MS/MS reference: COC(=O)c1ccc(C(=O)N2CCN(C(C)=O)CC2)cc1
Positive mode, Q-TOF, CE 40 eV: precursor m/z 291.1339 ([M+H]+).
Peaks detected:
- 163.039 (100) "C9H7O3+"
- 135.045 (66) "C8H7O2+"
- 103.018 (35) "C7H3O+"
- 120.021 (12) "C7H4O2+"
- 77.039 (7) "C6H5+"
- 75.024 (7) "C6H3+"
- 119.013 (5) "C7H3O2+"
- 107.050 (3) "C7H7O+"
- 153.055 (2)
CCS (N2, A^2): 174.0
